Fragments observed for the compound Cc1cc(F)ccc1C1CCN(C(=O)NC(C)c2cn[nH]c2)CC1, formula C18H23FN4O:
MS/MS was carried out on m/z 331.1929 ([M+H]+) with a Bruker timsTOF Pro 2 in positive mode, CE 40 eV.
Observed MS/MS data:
strong (>30%): 95.061 123.061 [C8H8F+] 177.108 [C12H14F+]
medium (5-30%): 194.135 [C12H17FN+] 149.077 [C10H10F+] 192.083 [C11H11FNO+] 220.114 [C13H15FNO+] 237.141 [C13H18FN2O+] 135.061 [C9H8F+] 84.082 [C5H10N+] 162.085 [C11H11F+]
weak (<5%): 175.093 [C12H12F+] 68.050 [C4H6N+] 137.077 [C9H10F+] 127.087 [C6H11N2O+]
CCS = 187.4
